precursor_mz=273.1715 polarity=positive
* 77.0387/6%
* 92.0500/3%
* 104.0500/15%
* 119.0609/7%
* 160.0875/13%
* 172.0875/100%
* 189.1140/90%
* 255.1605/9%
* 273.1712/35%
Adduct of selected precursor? [M+H]+
Give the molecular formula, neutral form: C15H20N4O
Structure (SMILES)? c1ccccc1-c1n[nH]c(CCNC(=O)CC(C)C)n1
Instrument: Bruker timsTOF Pro 2
CE: stepped 20/40/60 eV
Collision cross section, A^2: 166.4
